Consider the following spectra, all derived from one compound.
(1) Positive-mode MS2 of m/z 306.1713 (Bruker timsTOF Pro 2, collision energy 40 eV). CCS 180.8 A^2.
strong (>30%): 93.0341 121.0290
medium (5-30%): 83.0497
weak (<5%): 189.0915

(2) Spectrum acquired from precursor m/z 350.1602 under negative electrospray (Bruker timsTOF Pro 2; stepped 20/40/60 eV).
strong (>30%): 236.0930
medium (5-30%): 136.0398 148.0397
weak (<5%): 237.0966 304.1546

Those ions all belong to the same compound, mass 305.1640 from 306.1713 as [M+H]+; 305.1620 from 350.1602 as [M+HCOO]-.
Formula: C17H23NO4
Fragments: from the [M+HCOO]- precursor, 236.0930 C12H14NO4-, 148.0397 C8H6NO2-, 136.0398 C7H6NO2-
Name: N-[(3-hydroxyoxolan-3-yl)methyl]-3-[(3-methylbut-2-en-1-yl)oxy]benzamide
Smiles: CC(C)=CCOc1cccc(C(=O)NCC2(O)CCOC2)c1
